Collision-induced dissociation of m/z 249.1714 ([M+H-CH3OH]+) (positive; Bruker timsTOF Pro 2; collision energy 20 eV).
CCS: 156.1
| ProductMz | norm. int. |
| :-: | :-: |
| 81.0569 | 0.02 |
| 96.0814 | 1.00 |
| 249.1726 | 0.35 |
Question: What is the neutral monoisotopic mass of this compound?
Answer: 280.1899
Question: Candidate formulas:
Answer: C14H24N4O2 (+1.5 ppm), C11H25FN4O3 (-2.6 ppm), C9H25ClN8 (+4.5 ppm); 6 CHNOPSFCl formulas within 10 ppm
Question: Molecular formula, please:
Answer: C14H24N4O2
Question: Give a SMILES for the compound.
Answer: COC(C(=O)N(C)C1CCN(C)CC1)c1cnn(C)c1
Question: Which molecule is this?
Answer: 2-methoxy-N-methyl-2-(1-methyl-1H-pyrazol-4-yl)-N-(1-methylpiperidin-4-yl)acetamide
